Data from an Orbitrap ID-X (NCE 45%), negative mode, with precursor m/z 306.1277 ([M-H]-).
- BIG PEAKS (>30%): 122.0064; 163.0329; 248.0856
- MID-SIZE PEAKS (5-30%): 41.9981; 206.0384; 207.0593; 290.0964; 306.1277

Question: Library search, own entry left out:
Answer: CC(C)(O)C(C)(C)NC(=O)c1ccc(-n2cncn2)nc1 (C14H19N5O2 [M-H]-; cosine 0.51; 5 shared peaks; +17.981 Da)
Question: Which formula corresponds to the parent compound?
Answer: C15H21N3O2S
Question: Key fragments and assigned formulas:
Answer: 248.0856 C12H14N3OS-, 206.0384 C9H8N3OS-, 163.0329 C8H7N2S-
Question: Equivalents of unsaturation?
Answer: 7
Question: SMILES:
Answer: Cc1nc(-c2c[nH]c(C(=O)NC(C)(C)C(C)(C)O)c2)cs1
